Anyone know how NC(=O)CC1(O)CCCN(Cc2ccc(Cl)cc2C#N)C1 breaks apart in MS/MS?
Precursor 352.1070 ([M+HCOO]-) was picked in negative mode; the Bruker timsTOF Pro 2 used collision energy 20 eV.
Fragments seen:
150.011:330 165.023:70 177.022:190 247.065:869 306.101:999 307.108:88
